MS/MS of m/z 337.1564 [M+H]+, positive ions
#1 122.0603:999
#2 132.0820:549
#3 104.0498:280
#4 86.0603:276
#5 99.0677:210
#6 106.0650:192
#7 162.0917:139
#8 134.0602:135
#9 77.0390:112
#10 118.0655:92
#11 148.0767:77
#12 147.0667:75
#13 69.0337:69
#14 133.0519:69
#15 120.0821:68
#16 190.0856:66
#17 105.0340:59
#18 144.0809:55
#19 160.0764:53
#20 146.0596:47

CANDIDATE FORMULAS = C17H21FN2O4 (+1.7 ppm), C11H23F3N2O6 (-5.1 ppm), C7H20ClF3N10 (-6.5 ppm); 51 CHNOPSFCl formulas within 10 ppm
FORMULA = C17H21FN2O4
FRAGMENTS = 132.0820 C6H11FNO+, 122.0603 C7H8NO+, 104.0498 C7H6N+, 99.0677 C5H9NO+, 86.0603 C4H8NO+
DIAGNOSTIC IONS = 77.0390 = phenyl
RDBE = 8
GROUPS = amide, lactam, benzene ring, morpholine
SMILES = O=C(COc1cccc(N2CCCC2=O)c1)N1CCOC(CF)C1
INSTRUMENT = Bruker timsTOF Pro 2
COLLISION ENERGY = 60 eV
CCS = 173.1
